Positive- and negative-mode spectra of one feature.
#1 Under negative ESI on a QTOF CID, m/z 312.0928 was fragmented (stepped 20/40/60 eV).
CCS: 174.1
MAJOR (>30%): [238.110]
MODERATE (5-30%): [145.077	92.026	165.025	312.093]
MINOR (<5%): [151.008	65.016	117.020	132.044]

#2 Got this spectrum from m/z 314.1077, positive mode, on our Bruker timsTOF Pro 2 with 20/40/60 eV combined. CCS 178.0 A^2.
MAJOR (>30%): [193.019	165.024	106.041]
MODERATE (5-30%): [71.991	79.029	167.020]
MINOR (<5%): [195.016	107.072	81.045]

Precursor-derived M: 313.1001 from 312.0928 as [M-H]-; 313.1004 from 314.1077 as [M+H]+.
State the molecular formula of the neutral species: C15H15N5OS
MS2 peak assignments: from the [M+H]+ precursor, 107.072 C7H9N+, 106.041 C5H4N3+, 79.029 C4H3N2+, 71.991 C2H2NS+
Structure, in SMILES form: Cc1ccc(NC(=O)CSc2ncc(C#N)c(N)n2)cc1C
